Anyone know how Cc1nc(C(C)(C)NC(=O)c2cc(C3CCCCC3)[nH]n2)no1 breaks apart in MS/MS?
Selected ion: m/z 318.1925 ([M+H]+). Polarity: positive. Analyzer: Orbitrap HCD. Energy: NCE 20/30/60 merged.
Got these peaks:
strong (>30%): 195.1127
medium (5-30%): 318.1927 [C16H24N5O2+] 234.1601 [C13H20N3O+] 194.1287 [C10H16N3O+] 177.1023 [C10H13N2O+] 125.0708 [C6H9N2O+]
weak (<5%): 250.1237 147.0801 83.0601 [C4H7N2+] 43.0289 [CH3N2+]
